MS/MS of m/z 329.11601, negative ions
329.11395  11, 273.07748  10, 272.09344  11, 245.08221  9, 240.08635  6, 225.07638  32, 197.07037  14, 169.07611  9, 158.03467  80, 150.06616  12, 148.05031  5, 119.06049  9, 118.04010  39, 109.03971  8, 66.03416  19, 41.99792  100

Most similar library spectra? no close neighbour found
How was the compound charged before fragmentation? [M-H]-
neutral_monoisotopic_mass: 330.1241
Candidate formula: C15H15FN6O2
Molecular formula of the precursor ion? C15H14FN6O2-
Key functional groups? amide, benzene ring, pyrrolidine
Best-matching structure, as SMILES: Cc1noc(C2CC(F)CN2C(=O)Cn2nnc3ccccc32)n1
MS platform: Orbitrap ID-X
Energy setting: NCE 20
